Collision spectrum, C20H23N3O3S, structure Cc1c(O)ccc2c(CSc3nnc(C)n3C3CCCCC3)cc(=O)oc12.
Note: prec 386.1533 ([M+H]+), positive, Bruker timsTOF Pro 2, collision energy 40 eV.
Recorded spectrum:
84.0557	57
115.0202	20
116.0283	18
161.0602	70
165.0372	18
179.0166	12
189.0549	16
190.0625	45
193.0324	30
221.0272	100
242.0927	12
243.0990	9
270.0877	27
276.0809	10
304.0755	80
306.0725	8
